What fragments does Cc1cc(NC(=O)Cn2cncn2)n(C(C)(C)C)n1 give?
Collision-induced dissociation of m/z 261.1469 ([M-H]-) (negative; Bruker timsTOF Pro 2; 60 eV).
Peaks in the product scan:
68.0264 = 77% (C2H2N3-); 80.0268 = 2% (C3H2N3-); 81.0456 = 3% (C4H5N2-); 96.0567 = 38% (C4H6N3-); 96.0601 = 6%; 108.0212 = 13% (C4H2N3O-); 122.0358 = 100% (C5H4N3O-)
